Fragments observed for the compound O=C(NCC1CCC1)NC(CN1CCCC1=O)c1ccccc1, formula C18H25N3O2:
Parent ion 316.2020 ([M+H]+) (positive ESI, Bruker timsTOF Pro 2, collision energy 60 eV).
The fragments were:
strong (>30%): 69.0335 91.0545 103.0544 105.0700 120.0815 132.0813 170.0977 188.1075
